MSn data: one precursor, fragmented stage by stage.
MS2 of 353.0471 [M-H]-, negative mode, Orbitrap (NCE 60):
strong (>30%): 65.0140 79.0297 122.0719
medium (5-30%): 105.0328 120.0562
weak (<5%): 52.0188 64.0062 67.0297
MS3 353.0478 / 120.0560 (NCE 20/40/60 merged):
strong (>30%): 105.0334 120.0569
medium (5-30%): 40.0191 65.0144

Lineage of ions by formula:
C14H14ClN4O3S-, minus C8H8ClNO3S gives C6H6N3-
Deduce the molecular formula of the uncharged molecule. C14H15ClN4O3S. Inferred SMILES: Cc1ccc(Cl)cc1NC(=O)c1cc2n(n1)CCN(C)S2(=O)=O.
